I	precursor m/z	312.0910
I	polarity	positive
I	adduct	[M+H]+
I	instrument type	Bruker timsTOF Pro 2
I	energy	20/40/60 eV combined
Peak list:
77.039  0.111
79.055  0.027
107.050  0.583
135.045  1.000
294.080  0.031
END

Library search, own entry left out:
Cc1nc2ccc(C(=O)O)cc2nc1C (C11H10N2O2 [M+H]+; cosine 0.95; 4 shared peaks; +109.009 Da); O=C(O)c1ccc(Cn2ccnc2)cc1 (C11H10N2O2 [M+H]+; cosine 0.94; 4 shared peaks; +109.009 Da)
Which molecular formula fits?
C14H17NO5S
What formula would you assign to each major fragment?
294.080 C14H16NO4S+, 135.045 C8H7O2+, 107.050 C7H7O+, 77.039 C6H5+
Which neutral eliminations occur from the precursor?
H2O (water) to 294.080
Rings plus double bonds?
7
SMILES:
C(=O)(O)c1ccc(CN(C)C(=O)C2CCCS2(=O)=O)cc1
